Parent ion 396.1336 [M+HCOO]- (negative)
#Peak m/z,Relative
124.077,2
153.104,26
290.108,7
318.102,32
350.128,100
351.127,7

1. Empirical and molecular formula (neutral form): C17H22ClN3O3
2. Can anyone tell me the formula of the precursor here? C18H23ClN3O5-
3. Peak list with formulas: 350.128 C17H21ClN3O3-, 318.102 C16H17ClN3O2-, 290.108 C15H17ClN3O-, 153.104 C8H13N2O-
4. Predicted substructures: amide, methoxy, urea, benzene ring, aryl chloride
5. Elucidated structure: COc1cc(Cl)ccc1CNC(=O)N1CC(NC(=O)C2CCC2)C1
6. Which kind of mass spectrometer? Bruker timsTOF Pro 2
7. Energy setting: 20 eV
8. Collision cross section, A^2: 197.3
